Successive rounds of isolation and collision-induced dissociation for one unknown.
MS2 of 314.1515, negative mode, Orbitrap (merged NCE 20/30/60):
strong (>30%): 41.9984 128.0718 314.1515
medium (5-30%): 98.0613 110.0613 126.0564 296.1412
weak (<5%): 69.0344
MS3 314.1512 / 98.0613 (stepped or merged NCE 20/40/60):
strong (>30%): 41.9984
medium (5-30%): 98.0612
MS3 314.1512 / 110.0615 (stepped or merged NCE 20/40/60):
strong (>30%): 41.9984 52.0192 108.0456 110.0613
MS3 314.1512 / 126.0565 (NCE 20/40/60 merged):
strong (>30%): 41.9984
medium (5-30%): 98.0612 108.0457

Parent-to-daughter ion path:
C17H20N3O3-, minus C12H12N2O2 gives C5H8NO-
C17H20N3O3-, minus C11H12N2O2 gives C6H8NO-
C17H20N3O3-, minus C11H12N2O gives C6H8NO2-
adduct	[M-H]-
formula	C17H21N3O3
smiles	COc1ccc2ccc(NCC3(C(N)=O)CCOCC3)nc2c1
